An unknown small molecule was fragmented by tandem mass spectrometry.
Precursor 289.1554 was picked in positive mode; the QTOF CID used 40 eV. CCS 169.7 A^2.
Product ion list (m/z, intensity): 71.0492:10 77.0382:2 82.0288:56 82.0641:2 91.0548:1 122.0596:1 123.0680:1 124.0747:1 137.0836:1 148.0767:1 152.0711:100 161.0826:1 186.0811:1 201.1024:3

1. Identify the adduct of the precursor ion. [M+H]+
2. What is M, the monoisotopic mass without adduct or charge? 288.1474
3. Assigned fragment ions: 201.1024 C12H13N2O+; 152.0711 C8H10NO2+; 82.0288 C4H4NO+
4. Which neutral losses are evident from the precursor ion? C4H8O2 (C4H8O2) to 201.1024
5. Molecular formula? C16H20N2O3
6. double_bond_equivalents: 8
7. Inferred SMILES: COc1ccc(C)cc1NC(=O)c1c(C)noc1C(C)C
8. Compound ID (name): N-(2-methoxy-5-methylphenyl)-3-methyl-5-(propan-2-yl)-1,2-oxazole-4-carboxamide
